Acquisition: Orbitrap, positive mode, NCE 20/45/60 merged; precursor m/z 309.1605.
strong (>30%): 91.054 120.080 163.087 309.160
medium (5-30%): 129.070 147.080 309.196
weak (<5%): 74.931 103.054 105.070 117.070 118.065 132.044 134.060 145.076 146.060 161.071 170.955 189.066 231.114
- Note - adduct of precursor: [M+H]+
- Uncharged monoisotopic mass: 308.1525
- Formula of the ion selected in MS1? C19H21N2O2+
- Which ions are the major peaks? 163.087 C9H11N2O+; 120.080 C8H10N+; 91.054 C7H7+
- Note: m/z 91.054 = C7H7+
- Which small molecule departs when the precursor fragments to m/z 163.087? C10H10O
- Anything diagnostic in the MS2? 91.054 = benzyl/tropylium
- Molecular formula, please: C19H20N2O2
- Note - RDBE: 11
- What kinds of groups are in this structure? amide; lactam; benzene ring
- Elucidated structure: O=C(CCCc1ccccc1)Nc1ccc2c(c1)C(=O)NCC2
